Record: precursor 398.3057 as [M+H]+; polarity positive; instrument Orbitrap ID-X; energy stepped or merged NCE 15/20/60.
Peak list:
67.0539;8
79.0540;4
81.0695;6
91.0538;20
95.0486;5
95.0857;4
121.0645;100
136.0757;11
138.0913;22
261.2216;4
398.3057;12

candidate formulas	C17H41FN5O2P (+0.6 ppm), C26H39NO2 (+0.9 ppm), C21H39F4NO (+4.1 ppm); 12 CHNOPSFCl formulas within 5 ppm
formula	C26H39NO2
diagnostic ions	91.0538 = benzyl/tropylium
np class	Fatty acids > Fatty amides > N-acyl amines
smiles	CCC=CCC=CCC=CCCCCCCCC(=O)NCc1cccc(OC)c1
name	FZ9FWW7N2Q
reported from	Lepidium meyenii, Heliopsis helianthoides
